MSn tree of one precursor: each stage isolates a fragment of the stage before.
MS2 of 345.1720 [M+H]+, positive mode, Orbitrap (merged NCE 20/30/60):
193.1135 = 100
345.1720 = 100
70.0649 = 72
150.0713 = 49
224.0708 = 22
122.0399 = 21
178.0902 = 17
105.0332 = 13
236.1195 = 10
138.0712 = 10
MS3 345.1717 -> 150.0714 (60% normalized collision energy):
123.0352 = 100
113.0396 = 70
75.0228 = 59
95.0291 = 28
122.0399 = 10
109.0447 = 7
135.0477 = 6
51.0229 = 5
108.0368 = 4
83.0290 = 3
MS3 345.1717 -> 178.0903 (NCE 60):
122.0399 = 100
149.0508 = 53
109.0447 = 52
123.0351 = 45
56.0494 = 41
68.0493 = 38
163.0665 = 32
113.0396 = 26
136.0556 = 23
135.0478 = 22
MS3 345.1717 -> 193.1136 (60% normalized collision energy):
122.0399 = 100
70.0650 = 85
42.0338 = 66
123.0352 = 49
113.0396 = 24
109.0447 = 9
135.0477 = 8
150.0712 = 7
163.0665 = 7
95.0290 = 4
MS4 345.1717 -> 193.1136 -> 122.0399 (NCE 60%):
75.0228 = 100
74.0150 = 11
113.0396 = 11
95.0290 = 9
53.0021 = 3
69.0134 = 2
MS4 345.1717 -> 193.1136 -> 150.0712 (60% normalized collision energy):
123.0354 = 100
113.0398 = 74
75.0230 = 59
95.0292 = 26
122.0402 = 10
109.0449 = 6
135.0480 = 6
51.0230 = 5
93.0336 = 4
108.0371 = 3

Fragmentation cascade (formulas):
C18H22FN4O2+ -(C9H13N3O2)-> C9H9FN+
C18H22FN4O2+ -(C8H11N2O2)-> C10H11FN2+
C18H22FN4O2+ -(C7H8N2O2)-> C11H14FN2+ -(C4H9N)-> C7H5FN+
C18H22FN4O2+ -(C7H8N2O2)-> C11H14FN2+ -(C2H5N)-> C9H9FN+
Which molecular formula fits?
C18H21FN4O2
Known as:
2-[4-(4-fluorophenyl)-1-piperazinyl]-N'-[1-(2-furyl)ethylidene]acetohydrazide
Q: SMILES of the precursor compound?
CC(=NNC(=O)CN1CCN(c2ccc(F)cc2)CC1)c1ccco1
